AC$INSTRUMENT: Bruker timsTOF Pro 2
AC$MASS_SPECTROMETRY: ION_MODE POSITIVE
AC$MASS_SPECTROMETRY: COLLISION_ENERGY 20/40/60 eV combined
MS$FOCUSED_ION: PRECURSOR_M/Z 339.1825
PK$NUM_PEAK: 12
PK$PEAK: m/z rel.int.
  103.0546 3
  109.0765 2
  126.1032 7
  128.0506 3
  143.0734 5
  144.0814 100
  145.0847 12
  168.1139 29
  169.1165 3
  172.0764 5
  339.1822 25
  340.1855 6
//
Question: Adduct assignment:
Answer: [M+H]+
Question: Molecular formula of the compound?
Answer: C19H22N4O2
Question: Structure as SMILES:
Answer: Cc1nc(C2CCCN(C(=O)Cc3cn(C)c4ccccc34)C2)no1
Question: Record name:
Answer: 1-[3-(5-methyl-1,2,4-oxadiazol-3-yl)piperidin-1-yl]-2-(1-methyl-1H-indol-3-yl)ethan-1-one
